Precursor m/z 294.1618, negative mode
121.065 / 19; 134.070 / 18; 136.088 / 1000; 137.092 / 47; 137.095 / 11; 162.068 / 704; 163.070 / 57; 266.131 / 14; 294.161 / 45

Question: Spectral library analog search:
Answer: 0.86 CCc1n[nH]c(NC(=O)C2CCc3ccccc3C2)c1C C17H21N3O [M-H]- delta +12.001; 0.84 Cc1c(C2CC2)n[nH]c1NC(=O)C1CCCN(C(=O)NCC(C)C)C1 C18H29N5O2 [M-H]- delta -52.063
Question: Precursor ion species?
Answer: [M-H]-
Question: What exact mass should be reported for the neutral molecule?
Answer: 295.1685
Question: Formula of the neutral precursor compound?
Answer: C18H21N3O
Question: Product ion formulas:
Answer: 162.068 C8H8N3O-; 136.088 C7H10N3-
Question: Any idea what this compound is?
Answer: 1-benzyl-N-(3-cyclopropyl-4-methyl-1H-pyrazol-5-yl)cyclopropane-1-carboxamide
Question: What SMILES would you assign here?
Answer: Cc1c(C2CC2)n[nH]c1NC(=O)C1(Cc2ccccc2)CC1
Question: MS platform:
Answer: Bruker timsTOF Pro 2
Question: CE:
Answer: 40 eV
Question: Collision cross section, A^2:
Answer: 178.6
